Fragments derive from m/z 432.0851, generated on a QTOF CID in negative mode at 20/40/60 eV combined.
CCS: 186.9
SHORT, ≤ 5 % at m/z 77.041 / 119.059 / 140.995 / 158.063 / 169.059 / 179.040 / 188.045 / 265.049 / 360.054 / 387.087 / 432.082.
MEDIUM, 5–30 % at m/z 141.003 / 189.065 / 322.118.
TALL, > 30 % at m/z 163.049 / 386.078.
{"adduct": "[M+HCOO]-", "formula": "C16H16F3N3O3S", "smiles": "c1cccc2c1CN(C(=O)c1cnn(CC)c1C(F)(F)F)CCS2(=O)=O"}
